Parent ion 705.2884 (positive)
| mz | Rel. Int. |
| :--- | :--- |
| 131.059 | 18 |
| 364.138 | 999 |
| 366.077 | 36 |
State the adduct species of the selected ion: [2M+Na]+. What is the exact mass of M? 341.1488. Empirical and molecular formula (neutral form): C17H19N5O3. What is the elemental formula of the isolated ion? C34H38N10NaO6+. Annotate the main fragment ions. 364.138 C17H19N5NaO3+. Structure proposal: n1c(COC)ncc(-c2noc(CC(O)Cc3ccccc3)n2)c1N. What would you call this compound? 1-{3-[4-amino-2-(methoxymethyl)pyrimidin-5-yl]-1,2,4-oxadiazol-5-yl}-3-phenylpropan-2-ol. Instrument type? Bruker timsTOF Pro 2. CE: 20/40/60 eV combined. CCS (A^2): 258.7.
